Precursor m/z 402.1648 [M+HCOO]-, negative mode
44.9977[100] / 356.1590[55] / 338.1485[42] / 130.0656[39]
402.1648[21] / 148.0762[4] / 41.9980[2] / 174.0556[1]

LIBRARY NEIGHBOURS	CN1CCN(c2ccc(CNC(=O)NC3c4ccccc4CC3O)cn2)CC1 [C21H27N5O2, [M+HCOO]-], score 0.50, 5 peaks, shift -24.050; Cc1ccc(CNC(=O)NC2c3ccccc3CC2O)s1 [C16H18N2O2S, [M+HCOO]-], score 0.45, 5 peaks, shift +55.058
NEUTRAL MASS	357.1664
FORMULA	C17H22F3N3O2
PRECURSOR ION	C18H23F3N3O4-
SMILES	O=C(NCC1CCN(CC(F)(F)F)C1)NC1c2ccccc2CC1O
INSTRUMENT	Orbitrap ID-X
COLLISION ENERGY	merged NCE 15/20/60
